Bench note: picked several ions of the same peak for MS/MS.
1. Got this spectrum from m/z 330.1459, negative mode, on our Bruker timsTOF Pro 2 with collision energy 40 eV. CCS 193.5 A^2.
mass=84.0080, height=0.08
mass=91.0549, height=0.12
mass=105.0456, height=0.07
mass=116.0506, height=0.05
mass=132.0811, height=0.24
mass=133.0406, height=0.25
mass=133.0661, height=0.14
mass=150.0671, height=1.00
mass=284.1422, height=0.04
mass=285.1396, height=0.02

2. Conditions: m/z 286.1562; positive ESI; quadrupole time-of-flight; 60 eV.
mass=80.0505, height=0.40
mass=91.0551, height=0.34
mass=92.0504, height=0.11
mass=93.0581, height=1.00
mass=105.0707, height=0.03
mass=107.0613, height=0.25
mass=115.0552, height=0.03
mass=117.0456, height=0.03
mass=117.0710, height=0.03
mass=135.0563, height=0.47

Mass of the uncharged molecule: 285.1477 from 330.1459 as [M+HCOO]-; 285.1489 from 286.1562 as [M+H]+.
1. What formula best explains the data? C16H19N3O2
2. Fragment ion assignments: from the [M+H]+ precursor, 135.0563 C7H7N2O+, 107.0613 C6H7N2+, 93.0581 C6H7N+, 91.0551 C7H7+, 80.0505 C5H6N+
3. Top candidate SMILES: O=C(NCc1ccncc1)NC(CO)Cc1ccccc1
